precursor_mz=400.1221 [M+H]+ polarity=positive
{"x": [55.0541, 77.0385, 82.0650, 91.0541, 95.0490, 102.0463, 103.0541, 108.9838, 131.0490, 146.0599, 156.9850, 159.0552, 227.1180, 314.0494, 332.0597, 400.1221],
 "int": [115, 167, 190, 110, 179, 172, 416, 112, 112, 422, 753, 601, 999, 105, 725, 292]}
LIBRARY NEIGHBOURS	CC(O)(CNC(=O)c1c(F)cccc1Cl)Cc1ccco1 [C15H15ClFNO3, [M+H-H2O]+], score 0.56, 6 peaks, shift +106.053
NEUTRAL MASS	399.1150
FORMULA	C21H19ClFN3O2
PRECURSOR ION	C21H20ClFN3O2+
FRAGMENTS	332.0597 C16H12ClFN3O2+, 227.1180 C14H15N2O+, 159.0552 C9H7N2O+, 156.9850 C7H3ClFO+, 77.0385 C6H5+
SMILES	O=C(NCc1nn(C2CCCC2)c(=O)c2ccccc12)c1c(F)cccc1Cl
INSTRUMENT	Orbitrap ID-X, MSn scans merged into one pseudo-MS2
COLLISION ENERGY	stepped or merged NCE 20/30/40/60
